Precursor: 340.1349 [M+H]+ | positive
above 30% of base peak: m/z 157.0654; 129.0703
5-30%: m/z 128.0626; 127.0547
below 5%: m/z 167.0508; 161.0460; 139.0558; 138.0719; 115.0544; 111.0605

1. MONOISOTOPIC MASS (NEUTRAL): 339.1271
2. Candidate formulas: C20H18FNO3 (+1.6 ppm), C12H22F5NO2S (-4.5 ppm), C13H21N7S2 (-7.0 ppm), C18H17F4NO (+8.8 ppm); 57 CHNOPSFCl formulas within 10 ppm
3. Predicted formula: C20H18FNO3
4. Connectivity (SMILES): Cc1cc(C(NC(=O)C2C3Cc4ccccc4C32)C(=O)O)ccc1F
5. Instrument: Bruker timsTOF Pro 2
6. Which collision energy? 40 eV
7. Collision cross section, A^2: 185.3
